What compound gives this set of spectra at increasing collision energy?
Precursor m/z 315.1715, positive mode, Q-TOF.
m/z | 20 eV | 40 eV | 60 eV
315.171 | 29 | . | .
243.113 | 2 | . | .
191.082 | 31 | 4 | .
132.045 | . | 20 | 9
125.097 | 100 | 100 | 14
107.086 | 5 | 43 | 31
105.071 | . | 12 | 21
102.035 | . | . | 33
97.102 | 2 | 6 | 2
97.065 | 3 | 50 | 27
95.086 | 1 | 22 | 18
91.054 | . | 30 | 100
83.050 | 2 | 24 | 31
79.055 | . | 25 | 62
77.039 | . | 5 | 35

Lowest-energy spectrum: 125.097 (C8H13O+) on top. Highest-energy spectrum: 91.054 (C7H7+) on top.
Adduct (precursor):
[M+H]+
Give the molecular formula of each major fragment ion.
191.082 C10H11N2O2+; 132.045 C8H6NO+; 125.097 C8H13O+; 107.086 C8H11+; 105.071 C8H9+; 102.035 C7H4N+; 97.065 C6H9O+; 95.086 C7H11+
State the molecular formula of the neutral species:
C18H22N2O3
Annotated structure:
CN(C(=O)COc1ccccc1C#N)C1C2CCOC2C1(C)C
